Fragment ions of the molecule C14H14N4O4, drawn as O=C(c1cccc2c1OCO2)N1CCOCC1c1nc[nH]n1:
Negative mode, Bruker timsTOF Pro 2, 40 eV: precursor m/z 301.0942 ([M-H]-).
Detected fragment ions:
MINOR (<5%): 153.0780 [C6H9N4O-], 133.0403, 130.0298 [C8H4NO-], 216.0783, 123.0671 [C5H7N4-], 217.0624, 198.0438, 171.0447 [C11H7O2-], 177.0306, 121.0297 [C7H5O2-], 151.0633 [C6H7N4O-]
INTERMEDIATE (5-30%): 108.0206 [C4H2N3O-], 271.0844 [C13H11N4O3-], 244.0735 [C12H10N3O3-], 102.0350 [C7H4N-], 91.0189 [C6H3O-], 109.0284 [C6H5O2-], 172.0531
DOMINANT (>30%): 110.0361 [C4H4N3O-], 82.0417 [C3H4N3-]
Collision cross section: 165.0
